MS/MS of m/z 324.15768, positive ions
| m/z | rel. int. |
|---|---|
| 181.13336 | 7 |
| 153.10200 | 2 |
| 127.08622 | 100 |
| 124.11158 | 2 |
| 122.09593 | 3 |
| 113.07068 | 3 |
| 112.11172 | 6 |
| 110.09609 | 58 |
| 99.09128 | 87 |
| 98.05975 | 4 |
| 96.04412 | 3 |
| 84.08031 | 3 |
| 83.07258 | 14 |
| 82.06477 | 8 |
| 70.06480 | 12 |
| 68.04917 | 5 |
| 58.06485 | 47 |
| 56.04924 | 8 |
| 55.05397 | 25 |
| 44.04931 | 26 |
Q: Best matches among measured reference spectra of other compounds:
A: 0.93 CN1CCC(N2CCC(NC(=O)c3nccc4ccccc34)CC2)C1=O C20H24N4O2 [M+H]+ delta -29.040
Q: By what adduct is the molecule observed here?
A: [M+H]+
Q: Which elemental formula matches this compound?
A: C15H22ClN5O
Q: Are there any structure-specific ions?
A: 70.06480 = pyrrolinium (proline/pyrrolidine immonium)
Q: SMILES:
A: CN1CCC(N2CCC(N(C)c3ncc(Cl)cn3)CC2)C1=O
Q: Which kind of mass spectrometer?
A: Orbitrap ID-X
Q: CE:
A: 60% (normalized)
